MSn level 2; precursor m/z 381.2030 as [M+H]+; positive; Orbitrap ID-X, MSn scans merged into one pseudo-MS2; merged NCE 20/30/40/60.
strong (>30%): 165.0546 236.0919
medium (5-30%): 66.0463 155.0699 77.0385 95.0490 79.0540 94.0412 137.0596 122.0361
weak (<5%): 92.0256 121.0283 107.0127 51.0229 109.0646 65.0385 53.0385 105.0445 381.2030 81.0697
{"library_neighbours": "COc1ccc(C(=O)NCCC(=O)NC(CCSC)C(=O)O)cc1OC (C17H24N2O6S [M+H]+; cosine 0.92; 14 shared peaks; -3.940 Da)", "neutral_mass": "380.1947", "candidate_formulas": "C16H29FN2O7 (-0.4 ppm), C13H29F4N4O2P (-1.8 ppm), C19H28N2O6 (+2.6 ppm); 36 CHNOPSFCl formulas within 5 ppm", "formula": "C19H28N2O6", "diagnostic_ions": "77.0385 = phenyl", "rdbe": "7", "groups": "ester; amide; methoxy; benzene ring", "smiles": "COC(=O)C(CC(C)C)NC(=O)CCNC(=O)c1ccc(OC)c(OC)c1"}
